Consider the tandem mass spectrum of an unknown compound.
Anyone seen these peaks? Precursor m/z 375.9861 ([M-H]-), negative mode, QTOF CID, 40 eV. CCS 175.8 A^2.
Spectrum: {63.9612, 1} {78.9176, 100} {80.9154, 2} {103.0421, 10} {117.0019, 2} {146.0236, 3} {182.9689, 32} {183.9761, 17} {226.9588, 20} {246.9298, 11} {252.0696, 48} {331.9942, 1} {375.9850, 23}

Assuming [M-H]-, subtracting the adduct gives 375.9861 + 1.0073 = 376.9934 Da for the neutral.
Elemental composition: C13H16BrNO5S, +0.3 ppm, RDBE 6.
Working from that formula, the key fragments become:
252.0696 C12H14NO3S-, loss of CHBrO2
183.9761 C7H7BrN-, loss of C6H8O5S
182.9689 C7H6BrN-, loss of C6H9O5S
146.0236 C8H4NO2-, loss of C5H11BrO3S
78.9176 Br-, loss of C13H15NO5S; bromide
Likely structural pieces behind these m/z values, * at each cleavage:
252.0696 *c1cc(NS(=O)(=O)CC2CCCO2)cc(*)c1C
183.9761 *Nc1cc(*)c(C)c(Br)c1
182.9689 *Nc1cc(*)c(C)c(Br)c1
146.0236 *Nc1cc(*)c(C)c(C(=O)O)c1
Structure: Cc1c(Br)cc(NS(=O)(=O)CC2CCCO2)cc1C(=O)O (C13H16BrNO5S).
